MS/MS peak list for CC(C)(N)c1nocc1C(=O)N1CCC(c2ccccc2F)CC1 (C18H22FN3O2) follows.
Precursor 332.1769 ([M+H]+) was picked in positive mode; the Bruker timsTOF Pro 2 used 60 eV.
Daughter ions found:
180.119 : 133 (C11H15FN+)
148.068 : 45 (C10H9F+)
147.060 : 47 (C10H8F+)
135.061 : 197 (C9H8F+)
133.045 : 77 (C9H6F+)
123.061 : 69 (C8H8F+)
121.044 : 38 (C8H6F+)
115.055 : 101 (C9H7+)
109.045 : 348 (C7H6F+)
96.008 : 806 (C4H2NO2+)
79.030 : 132 (C4H3N2+)
68.014 : 999 (C3H2NO+)
